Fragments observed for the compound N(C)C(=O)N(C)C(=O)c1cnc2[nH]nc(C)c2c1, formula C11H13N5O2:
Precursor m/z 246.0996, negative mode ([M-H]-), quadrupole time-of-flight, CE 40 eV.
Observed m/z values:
mz 131.049 intens 15 | mz 132.057 intens 100 C7H6N3- | mz 157.052 intens 10 C8H5N4- | mz 171.068 intens 5 C9H7N4- | mz 189.078 intens 42 C9H9N4O-
CCS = 158.3
